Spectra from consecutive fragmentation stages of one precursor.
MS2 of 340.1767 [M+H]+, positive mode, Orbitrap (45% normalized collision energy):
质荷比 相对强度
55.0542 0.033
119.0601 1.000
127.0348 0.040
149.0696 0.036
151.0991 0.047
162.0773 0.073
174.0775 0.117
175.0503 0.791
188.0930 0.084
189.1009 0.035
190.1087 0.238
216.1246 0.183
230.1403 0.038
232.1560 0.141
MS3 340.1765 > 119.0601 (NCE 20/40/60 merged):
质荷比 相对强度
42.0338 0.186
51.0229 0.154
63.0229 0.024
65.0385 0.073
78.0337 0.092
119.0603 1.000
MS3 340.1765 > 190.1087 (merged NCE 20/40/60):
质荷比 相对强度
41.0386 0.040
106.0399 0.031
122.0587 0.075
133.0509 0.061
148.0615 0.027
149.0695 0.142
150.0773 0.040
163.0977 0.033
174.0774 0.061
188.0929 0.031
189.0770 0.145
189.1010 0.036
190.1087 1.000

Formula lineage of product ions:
C18H22N5O2+ -(C11H15N3O2)-> C7H7N2+
{"formula": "C18H21N5O2", "smiles": "Cn1cc(-c2ccc(C(=O)N3CCC(c4ccnn4C)CC3)o2)cn1"}
